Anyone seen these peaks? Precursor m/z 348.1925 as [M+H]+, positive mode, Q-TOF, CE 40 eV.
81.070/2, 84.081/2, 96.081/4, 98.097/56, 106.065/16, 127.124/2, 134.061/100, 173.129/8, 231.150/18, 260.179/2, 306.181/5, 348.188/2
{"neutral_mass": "347.1845", "formula": "C18H25N3O4", "fragments": "306.181 C16H24N3O3+, 231.150 C14H19N2O+, 173.129 C8H17N2O2+, 134.061 C8H8NO+, 106.065 C7H8N+, 98.097 C6H12N+, 96.081 C6H10N+", "rdbe": "8", "smiles": "n1cc(CC(=O)N2CCCC(N(CC(=O)O)C(C)=O)CC2)ccc1C"}
